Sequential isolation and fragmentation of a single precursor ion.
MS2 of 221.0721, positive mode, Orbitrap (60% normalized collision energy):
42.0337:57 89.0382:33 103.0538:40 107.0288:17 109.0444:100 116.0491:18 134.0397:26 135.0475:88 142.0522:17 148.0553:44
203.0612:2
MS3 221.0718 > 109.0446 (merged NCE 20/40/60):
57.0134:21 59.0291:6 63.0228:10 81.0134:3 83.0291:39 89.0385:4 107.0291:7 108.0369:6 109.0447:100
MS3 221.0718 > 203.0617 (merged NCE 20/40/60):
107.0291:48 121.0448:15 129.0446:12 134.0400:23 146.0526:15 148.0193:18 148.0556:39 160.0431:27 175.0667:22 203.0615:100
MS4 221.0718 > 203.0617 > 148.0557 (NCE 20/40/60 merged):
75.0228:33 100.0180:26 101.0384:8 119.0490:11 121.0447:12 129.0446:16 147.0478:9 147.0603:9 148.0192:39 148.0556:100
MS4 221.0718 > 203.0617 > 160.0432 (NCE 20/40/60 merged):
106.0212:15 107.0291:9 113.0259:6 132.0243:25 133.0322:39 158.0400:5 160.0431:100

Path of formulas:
C11H10FN2O2+ -(H2O)-> C11H8FN2O+ -(C2HNO)-> C9H7FN+
C11H10FN2O2+ -(H2O)-> C11H8FN2O+ -(C2H3O)-> C9H5FN2+
Question: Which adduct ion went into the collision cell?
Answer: [M+H]+
Question: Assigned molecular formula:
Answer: C11H9FN2O2
Question: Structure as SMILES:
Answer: Cn1cc(-c2ccc(F)c(C(=O)O)c2)cn1
Question: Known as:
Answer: 2-fluoro-5-(1-methyl-1H-pyrazol-4-yl)benzoic acid
